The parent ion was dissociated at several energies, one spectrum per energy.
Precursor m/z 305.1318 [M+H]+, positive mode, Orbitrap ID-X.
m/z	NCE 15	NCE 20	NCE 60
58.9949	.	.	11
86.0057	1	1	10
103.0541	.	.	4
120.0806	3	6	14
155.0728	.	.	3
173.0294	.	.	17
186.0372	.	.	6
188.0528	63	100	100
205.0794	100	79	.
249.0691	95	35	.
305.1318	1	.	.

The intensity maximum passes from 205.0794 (C11H13N2S+) at low energy to 188.0528 (C11H10NS+) at high energy.
Question: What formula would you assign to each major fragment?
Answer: 249.0691 C12H13N2O2S+; 205.0794 C11H13N2S+; 188.0528 C11H10NS+; 120.0806 C8H10N+; 86.0057 C3H4NS+
Question: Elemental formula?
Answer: C16H20N2O2S
Question: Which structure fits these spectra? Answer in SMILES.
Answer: CC(C)(C)OC(=O)NC(Cc1ccccc1)c1nccs1
